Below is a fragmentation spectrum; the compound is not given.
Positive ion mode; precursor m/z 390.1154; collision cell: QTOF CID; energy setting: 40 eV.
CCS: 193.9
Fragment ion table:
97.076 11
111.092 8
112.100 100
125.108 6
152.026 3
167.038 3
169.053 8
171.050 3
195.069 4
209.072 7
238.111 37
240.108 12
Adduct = [M+H]+
Neutral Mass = 389.1077
Precursor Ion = C18H21ClN5OS+
Fragments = 238.111 C12H17ClN3+, 112.100 C6H12N2+, 97.076 C5H9N2+
Formula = C18H20ClN5OS
Rdbe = 11
Groups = tertiary amine; pyridine; piperazine; thiophene; aryl chloride
Smiles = CC(c1nc(-c2cccs2)no1)N1CCN(Cc2ncccc2Cl)CC1
Name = 1-[(3-chloropyridin-2-yl)methyl]-4-{1-[3-(thiophen-2-yl)-1,2,4-oxadiazol-5-yl]ethyl}piperazine
